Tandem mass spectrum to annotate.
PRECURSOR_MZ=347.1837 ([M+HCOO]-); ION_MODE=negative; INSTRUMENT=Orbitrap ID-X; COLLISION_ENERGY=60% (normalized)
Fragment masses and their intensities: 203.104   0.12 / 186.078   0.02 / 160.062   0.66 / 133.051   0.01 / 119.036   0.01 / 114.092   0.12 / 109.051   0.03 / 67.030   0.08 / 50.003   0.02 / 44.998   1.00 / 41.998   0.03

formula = C15H22N6O
smiles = CCC(CC)C(=O)NCCNc1ccc(-n2cccn2)nn1
